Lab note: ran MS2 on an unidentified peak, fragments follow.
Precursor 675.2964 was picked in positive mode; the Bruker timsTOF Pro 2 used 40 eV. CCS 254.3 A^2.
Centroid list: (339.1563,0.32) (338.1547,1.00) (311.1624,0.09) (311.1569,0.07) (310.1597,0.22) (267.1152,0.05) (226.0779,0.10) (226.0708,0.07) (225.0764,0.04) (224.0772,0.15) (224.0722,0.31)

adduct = [2M+H]+
formula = C16H23N3O3S
smiles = Cc1cc(NC(=O)C(C)(C)C)sc1C(=O)N1CCNC(=O)C1C
